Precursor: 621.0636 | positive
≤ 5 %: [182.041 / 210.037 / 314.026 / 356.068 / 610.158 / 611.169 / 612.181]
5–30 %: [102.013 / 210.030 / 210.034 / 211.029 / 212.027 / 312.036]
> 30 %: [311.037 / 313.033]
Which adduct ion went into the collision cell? [2M+H]+. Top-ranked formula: C12H11ClN4O2S. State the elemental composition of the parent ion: C24H23Cl2N8O4S2+. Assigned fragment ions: 311.037 C12H12ClN4O2S+, 102.013 C2H4N3S+. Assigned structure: CC(NC(=O)c1ccccc1Cl)C(=O)Nc1nncs1. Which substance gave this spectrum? 2-[(2-chlorophenyl)formamido]-N-(1,3,4-thiadiazol-2-yl)propanamide. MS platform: Bruker timsTOF Pro 2. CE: 20 eV.
